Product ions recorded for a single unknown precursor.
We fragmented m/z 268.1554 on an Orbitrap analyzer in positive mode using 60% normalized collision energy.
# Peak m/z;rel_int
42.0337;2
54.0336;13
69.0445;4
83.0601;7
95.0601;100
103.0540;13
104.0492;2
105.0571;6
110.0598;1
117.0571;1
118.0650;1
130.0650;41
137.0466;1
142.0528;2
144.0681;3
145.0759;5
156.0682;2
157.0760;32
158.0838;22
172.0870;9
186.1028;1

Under [M+H]+, neutral M equals 268.1554 - 1.0073 = 267.1481 Da.
5 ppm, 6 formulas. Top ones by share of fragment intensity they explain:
C15H17N5 -1.0 ppm, 99%
C7H21N7O2S +1.4 ppm, 10%
C14H21NO4 +4.0 ppm, 15%
Unlike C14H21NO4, C15H17N5 can explain m/z 95.0601, namely as C5H7N2+.
In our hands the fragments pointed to C15H17N5: -1.0 ppm, RDBE 10.
Top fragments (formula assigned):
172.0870 C10H10N3+, loss of C5H8N2
158.0838 C10H10N2+, loss of C5H8N3
157.0760 C10H9N2+, loss of C5H9N3
145.0759 C9H9N2+, loss of C6H9N3
105.0571 C7H7N+, loss of C8H11N4
103.0540 C8H7+, loss of C7H11N5
95.0601 C5H7N2+, loss of C10H11N3
83.0601 C4H7N2+, loss of C11H11N3
69.0445 C3H5N2+, loss of C12H13N3
Likely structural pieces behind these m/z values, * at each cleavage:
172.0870 *NCc1ccc(-n2ccnc2)cc1
158.0838 *Cc1ccc(-n2ccnc2)cc1
157.0760 *Cc1ccc(-n2ccnc2)cc1
145.0759 *c1ccc(-n2ccnc2)cc1
Formula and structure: C15H17N5; Cn1ccnc1CNCc1ccc(-n2ccnc2)cc1
